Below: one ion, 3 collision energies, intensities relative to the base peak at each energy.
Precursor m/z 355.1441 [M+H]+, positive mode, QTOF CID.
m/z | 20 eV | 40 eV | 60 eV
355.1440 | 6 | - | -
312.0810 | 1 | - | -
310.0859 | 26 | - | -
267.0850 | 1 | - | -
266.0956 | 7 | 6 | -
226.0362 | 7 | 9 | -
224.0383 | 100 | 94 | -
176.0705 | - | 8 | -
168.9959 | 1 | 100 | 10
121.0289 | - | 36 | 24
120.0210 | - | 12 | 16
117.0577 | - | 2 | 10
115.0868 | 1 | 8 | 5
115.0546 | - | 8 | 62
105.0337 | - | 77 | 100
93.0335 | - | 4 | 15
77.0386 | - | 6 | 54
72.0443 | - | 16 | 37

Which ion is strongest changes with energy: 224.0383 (C10H10NO3S+) at the low end, 105.0337 (C7H5O+) at the high end.
FRAGMENTS: 310.0859 C13H16N3O4S+, 224.0383 C10H10NO3S+, 168.9959 C7H5O3S+, 117.0577 C8H7N+, 105.0337 C7H5O+, 77.0386 C6H5+, 72.0443 C3H6NO+
FORMULA: C15H22N4O4S
SMILES: C=CCNS(=O)(=O)c1cccc(C(=O)NCCNC(=O)N(C)C)c1
